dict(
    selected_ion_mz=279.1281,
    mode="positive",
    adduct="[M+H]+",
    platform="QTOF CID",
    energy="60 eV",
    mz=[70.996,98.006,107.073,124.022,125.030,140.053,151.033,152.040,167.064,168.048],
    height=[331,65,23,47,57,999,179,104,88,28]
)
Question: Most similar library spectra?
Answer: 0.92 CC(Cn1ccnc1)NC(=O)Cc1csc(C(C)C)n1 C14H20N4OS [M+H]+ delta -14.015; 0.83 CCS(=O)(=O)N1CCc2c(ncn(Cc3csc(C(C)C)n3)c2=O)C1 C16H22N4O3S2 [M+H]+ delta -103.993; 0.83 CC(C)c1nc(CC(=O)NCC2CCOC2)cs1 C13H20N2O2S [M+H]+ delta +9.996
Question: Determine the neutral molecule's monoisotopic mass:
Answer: 278.1201
Question: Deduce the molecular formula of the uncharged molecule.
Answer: C13H18N4OS
Question: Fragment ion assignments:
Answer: 167.064 C8H11N2S+; 152.040 C7H8N2S+; 151.033 C7H7N2S+; 140.053 C7H10NS+; 125.030 C6H7NS+; 124.022 C6H6NS+; 98.006 C4H4NS+
Question: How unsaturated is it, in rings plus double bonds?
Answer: 7
Question: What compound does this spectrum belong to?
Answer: N-[2-(1H-imidazol-1-yl)ethyl]-2-[2-(propan-2-yl)-1,3-thiazol-4-yl]acetamide
Question: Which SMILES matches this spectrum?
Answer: CC(C)c1nc(CC(=O)NCCn2ccnc2)cs1
